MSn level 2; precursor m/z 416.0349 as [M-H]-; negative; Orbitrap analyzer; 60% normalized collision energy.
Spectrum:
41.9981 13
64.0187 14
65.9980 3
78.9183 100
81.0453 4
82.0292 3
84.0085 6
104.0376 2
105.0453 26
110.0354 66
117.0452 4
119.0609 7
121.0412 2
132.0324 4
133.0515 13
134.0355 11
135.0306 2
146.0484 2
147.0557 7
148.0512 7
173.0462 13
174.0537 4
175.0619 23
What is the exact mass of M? 417.0437
MolecularFormula: C17H16BrN5O3
Annotate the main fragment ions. 175.0619 C8H7N4O-; 78.9183 Br-; 64.0187 C4H2N-
Any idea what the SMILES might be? Cc1c(C(=O)NCC(O)c2cccc(Br)c2)cnn1-c1ccc(=O)[nH]n1
